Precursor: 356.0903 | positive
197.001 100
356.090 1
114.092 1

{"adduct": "[M+H]+", "neutral_mass": "355.0823", "formula": "C16H18ClNO6", "smiles": "C(=O)(O)CN(C(=O)c1cc(Cl)c2c(c1)OCCO2)C1CCOCC1", "instrument": "Bruker timsTOF Pro 2", "collision_energy": "20 eV", "ccs": "180.0"}
